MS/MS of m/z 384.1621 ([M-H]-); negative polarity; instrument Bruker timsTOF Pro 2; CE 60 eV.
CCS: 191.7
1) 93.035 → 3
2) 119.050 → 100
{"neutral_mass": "385.1689", "candidate_formulas": "C14H26ClF2N5O3 (+0.4 ppm), C13H27N3O10 (-0.7 ppm), C22H24FNO4 (+1.1 ppm), C25H23NO3 (+4.1 ppm), C15H27N7OS2 (-6.4 ppm); 79 CHNOPSFCl formulas within 10 ppm", "formula": "C22H24FNO4", "fragments": "119.050 C8H7O-, 93.035 C6H5O-", "smiles": "CC(NC(=O)C1(c2ccc(F)cc2)CCCC1)c1ccc(OCC(=O)O)cc1"}
